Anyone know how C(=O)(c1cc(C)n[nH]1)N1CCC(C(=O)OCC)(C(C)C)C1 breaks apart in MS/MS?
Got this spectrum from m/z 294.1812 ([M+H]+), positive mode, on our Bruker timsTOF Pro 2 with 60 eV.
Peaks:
0-5%: 83.086. 5-30%: 112.112. 30-100%: 109.040.
